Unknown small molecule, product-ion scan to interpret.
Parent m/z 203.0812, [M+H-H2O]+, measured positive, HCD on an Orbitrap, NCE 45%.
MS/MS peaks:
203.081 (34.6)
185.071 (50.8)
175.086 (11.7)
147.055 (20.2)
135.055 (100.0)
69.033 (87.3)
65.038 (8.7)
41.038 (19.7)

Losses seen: H2O (water) to 185.071; CO (carbon monoxide) to 175.086. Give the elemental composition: C11H12N2O3. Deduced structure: O=C(O)CCCNc1nc2ccccc2o1.
